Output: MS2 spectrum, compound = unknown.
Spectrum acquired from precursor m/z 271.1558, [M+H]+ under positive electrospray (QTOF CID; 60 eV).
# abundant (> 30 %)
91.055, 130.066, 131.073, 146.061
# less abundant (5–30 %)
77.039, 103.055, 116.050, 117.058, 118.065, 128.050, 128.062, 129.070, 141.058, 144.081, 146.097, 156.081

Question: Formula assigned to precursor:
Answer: C15H19N4O+
Question: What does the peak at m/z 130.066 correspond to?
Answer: C9H8N+
Question: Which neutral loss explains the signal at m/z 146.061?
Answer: C6H11N3
Question: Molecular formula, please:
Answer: C15H18N4O
Question: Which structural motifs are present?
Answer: amide, benzene ring
Question: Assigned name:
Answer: 1-(6-methyl-1,2,3,4-tetrahydroquinolin-1-yl)-3-(1H-1,2,4-triazol-1-yl)propan-1-one
Question: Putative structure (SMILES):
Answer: Cc1ccc2c(c1)CCCN2C(=O)CCn1cncn1
